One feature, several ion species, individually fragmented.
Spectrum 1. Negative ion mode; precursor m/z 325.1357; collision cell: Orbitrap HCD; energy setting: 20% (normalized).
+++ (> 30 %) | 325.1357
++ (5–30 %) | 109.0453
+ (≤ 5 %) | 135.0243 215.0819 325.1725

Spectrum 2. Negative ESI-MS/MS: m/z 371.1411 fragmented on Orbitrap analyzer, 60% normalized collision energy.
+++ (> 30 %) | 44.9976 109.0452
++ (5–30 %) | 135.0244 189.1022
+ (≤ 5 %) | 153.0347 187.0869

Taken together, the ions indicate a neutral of 326.1430 from 325.1357 as [M-H]-; 326.1429 from 371.1411 as [M+HCOO]-.
FORMULA	C19H19FN2O2
FRAGMENTS	from the [M-H]- precursor, 215.0819 C12H11N2O2-, 109.0453 C7H6F-
SMILES	C1CCN(c2cc(NC(=O)Cc3ccc(F)cc3)ccc2C)C1=O
